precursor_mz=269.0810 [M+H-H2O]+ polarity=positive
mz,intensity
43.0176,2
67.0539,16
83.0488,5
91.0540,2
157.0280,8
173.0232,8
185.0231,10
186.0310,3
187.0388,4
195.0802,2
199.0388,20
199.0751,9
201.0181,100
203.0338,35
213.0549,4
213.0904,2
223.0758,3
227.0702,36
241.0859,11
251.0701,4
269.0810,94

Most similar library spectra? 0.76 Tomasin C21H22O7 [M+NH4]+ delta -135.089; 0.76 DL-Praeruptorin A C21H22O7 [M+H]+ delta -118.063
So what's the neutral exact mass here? 286.0841
From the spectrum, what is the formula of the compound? C16H14O5
What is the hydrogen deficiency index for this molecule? 10
Canonical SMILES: CC1(C)OC1COc1c2occc2cc2ccc(=O)oc12
Give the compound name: Heraclenin
Organism(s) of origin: Prangos uloptera, Ammi majus and 16 more
Instrument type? Orbitrap ID-X
Which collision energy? NCE 20%
